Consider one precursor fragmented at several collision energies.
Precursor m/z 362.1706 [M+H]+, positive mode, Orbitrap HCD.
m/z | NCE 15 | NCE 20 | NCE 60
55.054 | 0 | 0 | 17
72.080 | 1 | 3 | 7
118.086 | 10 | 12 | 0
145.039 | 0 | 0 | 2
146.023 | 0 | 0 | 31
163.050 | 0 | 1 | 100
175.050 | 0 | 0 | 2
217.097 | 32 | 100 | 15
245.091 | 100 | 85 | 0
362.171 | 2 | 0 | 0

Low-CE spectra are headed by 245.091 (C13H13N2O3+); high-CE spectra are headed by 163.050 (C8H7N2O2+).
What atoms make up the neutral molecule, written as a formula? C18H23N3O5
Chemical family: Organic acids and derivatives / Carboxylic acids and derivatives
SMILES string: CC(C)C(NC(=O)C(C(C)C)n1c(=O)[nH]c2ccccc2c1=O)C(=O)O
Which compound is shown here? (S)-2-((S)-2-(2,4-dioxo-1,2-dihydroquinazolin-3(4H)-yl)-3-methylbutanamido)-3-methylbutanoic acid
